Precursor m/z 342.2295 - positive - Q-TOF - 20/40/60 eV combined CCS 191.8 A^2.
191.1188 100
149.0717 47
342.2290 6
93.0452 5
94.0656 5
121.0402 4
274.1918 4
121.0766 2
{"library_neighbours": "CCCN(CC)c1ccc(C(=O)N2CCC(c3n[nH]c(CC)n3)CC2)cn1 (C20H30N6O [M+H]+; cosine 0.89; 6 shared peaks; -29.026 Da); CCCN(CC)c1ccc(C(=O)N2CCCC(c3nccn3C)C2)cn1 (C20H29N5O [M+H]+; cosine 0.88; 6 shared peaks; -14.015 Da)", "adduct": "[M+H]+", "formula": "C19H27N5O", "precursor_ion": "C19H28N5O+", "smiles": "CCN(c1ccc(C(=O)N2CCCC2Cn2cccn2)cn1)C(C)C"}
